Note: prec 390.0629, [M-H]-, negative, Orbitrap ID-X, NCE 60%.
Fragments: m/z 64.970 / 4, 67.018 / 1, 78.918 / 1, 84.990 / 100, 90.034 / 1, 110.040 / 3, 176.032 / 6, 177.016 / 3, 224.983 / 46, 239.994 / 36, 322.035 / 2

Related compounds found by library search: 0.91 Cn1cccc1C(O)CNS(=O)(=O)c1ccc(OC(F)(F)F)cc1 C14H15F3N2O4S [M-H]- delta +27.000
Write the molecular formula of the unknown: C16H16F3NO5S
What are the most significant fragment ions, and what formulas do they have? 84.990 CF3O-; 64.970 HO2S-
What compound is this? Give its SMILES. O=S(=O)(NCC(O)(c1ccco1)C1CC1)c1ccc(OC(F)(F)F)cc1
